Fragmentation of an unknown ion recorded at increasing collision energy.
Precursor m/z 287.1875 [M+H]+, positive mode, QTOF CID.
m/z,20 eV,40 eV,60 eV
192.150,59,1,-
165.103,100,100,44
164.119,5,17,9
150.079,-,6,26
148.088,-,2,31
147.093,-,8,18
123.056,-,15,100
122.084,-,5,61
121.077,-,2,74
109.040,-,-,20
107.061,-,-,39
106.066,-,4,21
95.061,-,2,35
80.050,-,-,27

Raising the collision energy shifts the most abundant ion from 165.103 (C9H13N2O+) to 123.056 (C6H7N2O+).
{"formula": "C16H22N4O", "smiles": "CCN(C(=O)c1cn(C)nc1C(C)(C)C)c1ccncc1", "name": "3-tert-butyl-N-ethyl-1-methyl-N-(pyridin-4-yl)-1H-pyrazole-4-carboxamide"}
